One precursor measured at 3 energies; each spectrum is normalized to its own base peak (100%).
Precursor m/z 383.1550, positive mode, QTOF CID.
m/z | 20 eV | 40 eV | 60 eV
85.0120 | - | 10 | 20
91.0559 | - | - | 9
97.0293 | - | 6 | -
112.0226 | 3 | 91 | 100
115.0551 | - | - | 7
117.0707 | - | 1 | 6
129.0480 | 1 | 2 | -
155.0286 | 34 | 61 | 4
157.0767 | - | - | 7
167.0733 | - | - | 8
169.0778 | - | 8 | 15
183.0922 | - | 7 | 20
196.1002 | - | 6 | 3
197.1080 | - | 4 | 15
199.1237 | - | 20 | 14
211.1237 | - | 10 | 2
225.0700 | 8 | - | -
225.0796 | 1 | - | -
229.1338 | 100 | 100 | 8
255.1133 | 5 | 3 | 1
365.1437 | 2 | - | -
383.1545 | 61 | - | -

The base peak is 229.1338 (C14H17N2O+) when the collision energy is low and 112.0226 (C5H6NS+) when it is high.
Adduct	[M+H]+
Fragments	229.1338 C14H17N2O+, 211.1237 C14H15N2+, 199.1237 C13H15N2+, 197.1080 C13H13N2+, 183.0922 C12H11N2+, 169.0778 C8H13N2S+, 155.0286 C6H7N2OS+, 112.0226 C5H6NS+
Formula	C20H22N4O2S
Smiles	n1ccc(C2OCCC2C(=O)NCCc2cscn2)n1-c1ccccc1C
